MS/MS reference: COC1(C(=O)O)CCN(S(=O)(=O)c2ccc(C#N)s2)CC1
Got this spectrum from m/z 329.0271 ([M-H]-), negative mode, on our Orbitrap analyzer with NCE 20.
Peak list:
mz,intensity
64.9698,13
107.9909,22
121.9940,6
171.9527,25
186.9635,7
221.0748,11
285.0367,56
329.0268,100
